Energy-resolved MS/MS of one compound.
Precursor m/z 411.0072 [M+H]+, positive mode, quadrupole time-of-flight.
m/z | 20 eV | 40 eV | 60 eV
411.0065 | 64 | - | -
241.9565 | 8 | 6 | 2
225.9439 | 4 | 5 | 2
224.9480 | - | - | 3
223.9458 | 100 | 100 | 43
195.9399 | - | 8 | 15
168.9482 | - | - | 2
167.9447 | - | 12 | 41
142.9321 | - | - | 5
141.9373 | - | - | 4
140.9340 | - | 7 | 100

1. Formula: C16H10BrF3N4O
2. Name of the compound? 5-bromo-7-[4-(trifluoromethyl)-2,3-dihydro-1H-indole-1-carbonyl]-1H-1,2,3-benzotriazole
3. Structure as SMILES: O=C(c1cc(Br)cc2nn[nH]c12)N1CCc2c1cccc2C(F)(F)F
